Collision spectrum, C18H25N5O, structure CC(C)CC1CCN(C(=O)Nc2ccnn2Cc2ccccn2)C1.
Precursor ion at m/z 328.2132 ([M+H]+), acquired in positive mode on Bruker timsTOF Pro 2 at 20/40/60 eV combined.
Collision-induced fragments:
(92.0501,29) = C6H6N+;
(128.1443,19) = C8H18N+;
(201.0786,100) = C10H9N4O+;
(328.2135,3) = C18H26N5O+
